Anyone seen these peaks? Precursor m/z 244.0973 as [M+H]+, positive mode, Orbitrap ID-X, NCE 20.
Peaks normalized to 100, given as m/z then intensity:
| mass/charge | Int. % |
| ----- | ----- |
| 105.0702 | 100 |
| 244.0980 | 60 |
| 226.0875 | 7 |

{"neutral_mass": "243.0895", "formula": "C14H13NO3", "precursor_ion": "C14H14NO3+", "rdbe": "9", "smiles": "Cc1cccc(Cn2cccc(C(=O)O)c2=O)c1"}
